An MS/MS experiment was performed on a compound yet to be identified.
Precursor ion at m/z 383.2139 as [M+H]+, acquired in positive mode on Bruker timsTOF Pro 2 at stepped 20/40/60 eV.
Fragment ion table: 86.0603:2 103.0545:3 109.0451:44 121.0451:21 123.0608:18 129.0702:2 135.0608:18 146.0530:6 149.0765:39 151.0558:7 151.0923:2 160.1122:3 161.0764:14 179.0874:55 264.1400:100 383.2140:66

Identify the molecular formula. C23H27FN2O2. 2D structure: CC(CNC(=O)C1(c2ccc(F)cc2)CCOCC1)N1CCc2ccccc21.
